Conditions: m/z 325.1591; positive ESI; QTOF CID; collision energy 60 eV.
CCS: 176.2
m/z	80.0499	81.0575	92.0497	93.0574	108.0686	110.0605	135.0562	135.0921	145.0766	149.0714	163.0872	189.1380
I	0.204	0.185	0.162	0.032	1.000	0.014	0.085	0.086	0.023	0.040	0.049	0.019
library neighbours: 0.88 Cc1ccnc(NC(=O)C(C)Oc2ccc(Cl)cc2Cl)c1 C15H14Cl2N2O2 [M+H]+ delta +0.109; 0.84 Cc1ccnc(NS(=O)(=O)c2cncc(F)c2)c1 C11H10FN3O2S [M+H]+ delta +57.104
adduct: [M+H]+
formula: C16H24N2O3S
groups: sulfone; pyridine
smiles: Cc1ccn(C(=O)C(C)S(C)(=O)=O)c(=NC2CCCCC2)c1
name: 1-[2-(cyclohexylimino)-4-methyl-1,2-dihydropyridin-1-yl]-2-methanesulfonylpropan-1-one
